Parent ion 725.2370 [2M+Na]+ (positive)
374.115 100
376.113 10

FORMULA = C16H21N3O4S
INSTRUMENT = Bruker timsTOF Pro 2
COLLISION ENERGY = 20 eV
CCS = 254.9
